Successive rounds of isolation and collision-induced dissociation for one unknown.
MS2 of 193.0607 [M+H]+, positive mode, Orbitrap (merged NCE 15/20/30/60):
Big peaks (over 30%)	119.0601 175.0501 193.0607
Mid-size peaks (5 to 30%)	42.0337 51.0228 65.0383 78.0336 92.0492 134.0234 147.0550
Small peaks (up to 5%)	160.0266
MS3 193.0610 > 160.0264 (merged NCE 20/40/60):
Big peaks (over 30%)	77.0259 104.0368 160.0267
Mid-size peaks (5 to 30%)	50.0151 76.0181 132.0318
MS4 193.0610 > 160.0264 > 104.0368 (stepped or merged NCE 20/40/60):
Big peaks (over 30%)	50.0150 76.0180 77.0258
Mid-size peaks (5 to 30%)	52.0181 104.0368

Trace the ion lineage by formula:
C9H9N2O3+ -(CH5O)-> C8H4N2O2+ -(C2O2)-> C6H4N2+
- What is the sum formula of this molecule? C9H8N2O3
- Connectivity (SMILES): Cn1cc(-c2ccoc2C(=O)O)cn1
